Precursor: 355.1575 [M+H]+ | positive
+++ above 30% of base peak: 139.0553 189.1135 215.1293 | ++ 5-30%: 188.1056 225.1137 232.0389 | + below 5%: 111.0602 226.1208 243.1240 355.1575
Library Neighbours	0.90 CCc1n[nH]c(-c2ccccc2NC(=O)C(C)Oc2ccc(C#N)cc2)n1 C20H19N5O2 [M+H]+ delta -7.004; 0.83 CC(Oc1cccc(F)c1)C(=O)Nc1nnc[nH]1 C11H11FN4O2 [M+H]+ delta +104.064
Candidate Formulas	C18H26O5S (+0.4 ppm), C12H24F5N2O2P (+1.9 ppm), C10H21F2N8O2P (+2.6 ppm), C19H19FN4O2 (+2.9 ppm), C11H20F6N4O2 (+3.3 ppm); 35 CHNOPSFCl formulas within 5 ppm
Formula	C19H19FN4O2
Groups	amide; benzene ring; aryl fluoride
Smiles	CCc1nc(-c2ccccc2NC(=O)C(C)Oc2ccccc2F)n[nH]1
Instrument	Orbitrap ID-X
Collision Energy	30% (normalized)
